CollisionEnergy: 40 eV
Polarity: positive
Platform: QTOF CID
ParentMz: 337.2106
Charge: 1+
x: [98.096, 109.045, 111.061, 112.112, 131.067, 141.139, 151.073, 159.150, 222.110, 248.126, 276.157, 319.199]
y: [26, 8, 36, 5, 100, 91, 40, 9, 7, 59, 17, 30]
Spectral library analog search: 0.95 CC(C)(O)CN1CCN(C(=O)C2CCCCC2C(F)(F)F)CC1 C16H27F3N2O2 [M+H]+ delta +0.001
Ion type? [M+H]+
Mass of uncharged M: 336.2025
Predicted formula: C16H27F3N2O2
What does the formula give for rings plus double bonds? 3
Resolved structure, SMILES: CC(C)(O)CN1CCN(C(=O)C2CCCC(C(F)(F)F)C2)CC1
